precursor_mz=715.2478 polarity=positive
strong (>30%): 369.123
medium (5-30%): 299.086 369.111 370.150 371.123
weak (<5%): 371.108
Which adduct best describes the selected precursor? [2M+Na]+. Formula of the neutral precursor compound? C17H14N8O. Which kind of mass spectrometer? Bruker timsTOF Pro 2. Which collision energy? 20/40/60 eV combined.
